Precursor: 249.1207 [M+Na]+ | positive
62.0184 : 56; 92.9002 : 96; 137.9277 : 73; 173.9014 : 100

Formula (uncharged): C11H18N2O3. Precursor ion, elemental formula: C11H18N2NaO3+. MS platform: Orbitrap ID-X. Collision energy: NCE 60.
